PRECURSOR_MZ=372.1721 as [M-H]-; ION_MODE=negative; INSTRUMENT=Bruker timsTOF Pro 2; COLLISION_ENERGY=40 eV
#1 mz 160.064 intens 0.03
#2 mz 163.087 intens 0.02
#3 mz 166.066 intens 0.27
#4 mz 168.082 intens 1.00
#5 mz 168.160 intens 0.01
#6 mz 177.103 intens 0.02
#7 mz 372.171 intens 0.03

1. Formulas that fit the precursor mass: C23H23N3O2 (+0.9 ppm), C13H32N3O5PS (-1.7 ppm), C22H28ClNO2 (-4.0 ppm), C13H30ClFN5O2P (-4.3 ppm); 69 CHNOPSFCl formulas within 10 ppm
2. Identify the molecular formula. C23H23N3O2
3. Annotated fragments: 168.082 C12H10N-, 166.066 C12H8N-, 160.064 C9H8N2O-
4. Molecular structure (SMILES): c1cccc(-c2ccccc2)c1NC(=O)CNc1cccc(C(=O)N(C)C)c1
